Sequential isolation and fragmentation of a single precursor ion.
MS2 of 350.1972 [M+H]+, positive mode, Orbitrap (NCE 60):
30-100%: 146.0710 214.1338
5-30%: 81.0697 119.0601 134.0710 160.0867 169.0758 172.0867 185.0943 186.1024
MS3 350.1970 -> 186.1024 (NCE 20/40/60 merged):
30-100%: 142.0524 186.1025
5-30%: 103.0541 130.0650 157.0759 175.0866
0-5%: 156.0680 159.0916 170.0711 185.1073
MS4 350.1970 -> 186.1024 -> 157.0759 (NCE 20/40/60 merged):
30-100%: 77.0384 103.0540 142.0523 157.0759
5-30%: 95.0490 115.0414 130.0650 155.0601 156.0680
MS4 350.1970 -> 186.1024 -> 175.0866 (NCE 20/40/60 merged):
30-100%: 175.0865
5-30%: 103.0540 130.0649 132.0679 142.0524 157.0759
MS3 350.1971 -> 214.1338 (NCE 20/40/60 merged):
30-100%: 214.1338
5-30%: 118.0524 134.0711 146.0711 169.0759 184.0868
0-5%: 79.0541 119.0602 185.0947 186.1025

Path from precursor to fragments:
C20H24N5O+ -(C9H12N2O)-> C11H12N3+ -(CH3N)-> C10H9N2+
C20H24N5O+ -(C7H8N2O)-> C13H16N3+
{"formula": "C20H23N5O", "smiles": "c1ccc2[nH]c(N3CCC(COc4ccc(C5CC5)nn4)CC3)nc2c1"}
